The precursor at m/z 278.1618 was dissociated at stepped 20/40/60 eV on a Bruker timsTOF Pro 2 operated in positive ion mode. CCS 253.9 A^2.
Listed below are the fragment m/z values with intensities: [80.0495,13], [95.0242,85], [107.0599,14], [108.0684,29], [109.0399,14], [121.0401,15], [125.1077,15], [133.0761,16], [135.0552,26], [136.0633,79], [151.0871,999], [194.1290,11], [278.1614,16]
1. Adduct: [M+H]+
2. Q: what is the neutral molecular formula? C13H19N5O2
3. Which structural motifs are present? amide, pyrazole
4. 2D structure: Cc1nc(C(C)NC(=O)c2c[nH]nc2C(C)(C)C)no1
